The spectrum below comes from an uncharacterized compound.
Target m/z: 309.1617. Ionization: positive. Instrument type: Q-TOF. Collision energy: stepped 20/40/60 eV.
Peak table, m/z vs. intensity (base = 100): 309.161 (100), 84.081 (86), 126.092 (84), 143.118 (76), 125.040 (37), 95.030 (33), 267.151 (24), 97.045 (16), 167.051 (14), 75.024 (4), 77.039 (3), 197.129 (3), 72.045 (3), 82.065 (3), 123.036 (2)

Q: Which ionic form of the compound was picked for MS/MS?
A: [M+H]+
Q: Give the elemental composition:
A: C16H21FN2O3
Q: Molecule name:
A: N-(1-acetylpiperidin-4-yl)-3-(4-fluorophenoxy)propanamide
Q: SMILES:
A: CC(=O)N1CCC(NC(=O)CCOc2ccc(F)cc2)CC1
